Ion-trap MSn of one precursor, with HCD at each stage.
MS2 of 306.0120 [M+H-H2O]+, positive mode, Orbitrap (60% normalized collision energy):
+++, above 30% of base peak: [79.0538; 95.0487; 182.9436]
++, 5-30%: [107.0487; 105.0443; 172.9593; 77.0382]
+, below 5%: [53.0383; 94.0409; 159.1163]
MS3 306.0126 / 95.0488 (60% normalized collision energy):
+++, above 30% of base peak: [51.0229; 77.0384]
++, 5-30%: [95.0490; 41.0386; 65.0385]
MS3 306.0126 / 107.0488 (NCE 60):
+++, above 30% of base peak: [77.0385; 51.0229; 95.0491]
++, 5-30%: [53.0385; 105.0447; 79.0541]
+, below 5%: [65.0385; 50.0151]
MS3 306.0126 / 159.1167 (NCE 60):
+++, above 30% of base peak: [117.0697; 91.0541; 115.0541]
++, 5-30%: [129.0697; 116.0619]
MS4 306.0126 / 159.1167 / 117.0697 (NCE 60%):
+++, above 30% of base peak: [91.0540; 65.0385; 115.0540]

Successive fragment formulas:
C14H13BrNO2+, minus C8H6BrNO gives C6H7O+
C14H13BrNO2+, minus C7H6BrNO gives C7H7O+
FORMULA	C14H14BrNO3
SMILES	O=C(NCCC(O)c1ccoc1)c1cccc(Br)c1
